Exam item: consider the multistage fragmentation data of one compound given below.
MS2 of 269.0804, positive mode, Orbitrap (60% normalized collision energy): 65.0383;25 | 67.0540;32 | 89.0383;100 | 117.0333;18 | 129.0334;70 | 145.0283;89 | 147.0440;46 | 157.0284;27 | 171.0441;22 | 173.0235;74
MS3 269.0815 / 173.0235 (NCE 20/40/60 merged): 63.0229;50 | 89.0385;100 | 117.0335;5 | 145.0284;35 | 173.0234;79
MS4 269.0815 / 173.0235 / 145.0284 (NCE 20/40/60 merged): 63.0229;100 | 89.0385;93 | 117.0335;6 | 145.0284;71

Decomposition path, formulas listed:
C16H13O4+, minus C6H8O gives C10H5O3+, minus CO gives C9H5O2+
adduct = [M+H-H2O]+
formula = C16H14O5
name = Heraclenin
smiles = CC1(C)OC1COc1c2occc2cc2ccc(=O)oc12
